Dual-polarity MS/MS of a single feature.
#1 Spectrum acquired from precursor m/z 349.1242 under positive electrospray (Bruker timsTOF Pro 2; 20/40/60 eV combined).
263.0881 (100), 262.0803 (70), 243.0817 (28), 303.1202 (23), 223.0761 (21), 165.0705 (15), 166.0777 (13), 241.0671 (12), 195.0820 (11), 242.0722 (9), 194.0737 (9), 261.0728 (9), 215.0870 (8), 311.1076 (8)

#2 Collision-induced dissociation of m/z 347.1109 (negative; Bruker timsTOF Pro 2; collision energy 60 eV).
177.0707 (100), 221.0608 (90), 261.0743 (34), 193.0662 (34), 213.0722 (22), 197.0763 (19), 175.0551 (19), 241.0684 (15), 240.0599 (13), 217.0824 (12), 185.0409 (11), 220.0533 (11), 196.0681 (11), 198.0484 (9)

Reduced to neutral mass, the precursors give 348.1169 from 349.1242 as [M+H]+; 348.1182 from 347.1109 as [M-H]-.
1. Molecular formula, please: C19H18F2O4
2. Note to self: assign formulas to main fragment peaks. from the [M-H]- precursor, 261.0743 C15H11F2O2-, 221.0608 C15H9O2-, 213.0722 C14H10FO-, 193.0662 C14H9O-, 177.0707 C14H9-
3. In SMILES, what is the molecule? CC(C)(Oc1cc2c(cc1-c1cccc(C(F)F)c1)CCO2)C(=O)O
